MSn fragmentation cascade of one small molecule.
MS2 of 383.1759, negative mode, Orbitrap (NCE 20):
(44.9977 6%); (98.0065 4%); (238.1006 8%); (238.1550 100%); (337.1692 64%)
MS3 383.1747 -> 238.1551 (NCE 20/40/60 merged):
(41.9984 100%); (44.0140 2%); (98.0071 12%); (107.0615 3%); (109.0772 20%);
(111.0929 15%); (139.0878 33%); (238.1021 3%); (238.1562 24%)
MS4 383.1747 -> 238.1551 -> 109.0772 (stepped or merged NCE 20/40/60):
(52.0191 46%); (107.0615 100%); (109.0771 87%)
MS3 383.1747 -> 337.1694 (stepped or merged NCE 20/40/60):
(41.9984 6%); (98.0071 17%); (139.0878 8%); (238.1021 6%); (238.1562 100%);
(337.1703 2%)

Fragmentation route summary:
C17H27N4O4S- -(C5H7NO2S)-> C12H20N3O2- -(C6H11NO2)-> C6H9N2-
C17H27N4O4S- -(CH2O2)-> C16H25N4O2S-
The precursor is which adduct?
[M+HCOO]-
What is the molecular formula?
C16H26N4O2S
Structure, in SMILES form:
c1csc(NC(=O)NCC2CCN(C(=O)NC(C)(C)C)CC2)c1
